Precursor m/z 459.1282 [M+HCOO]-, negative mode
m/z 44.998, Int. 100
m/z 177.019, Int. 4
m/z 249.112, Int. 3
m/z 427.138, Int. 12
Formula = C22H22O8
Fragments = 44.998 CHO2-
Class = Lignan lactones / Podophyllotoxins
Np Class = Shikimates and Phenylpropanoids > Lignans > Arylnaphthalene and aryltetralin lignans
Smiles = COc1cc(C2c3cc4c(cc3C(O)C3COC(=O)C23)OCO4)cc(OC)c1OC
Instrument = Orbitrap ID-X
Collision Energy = NCE 15%
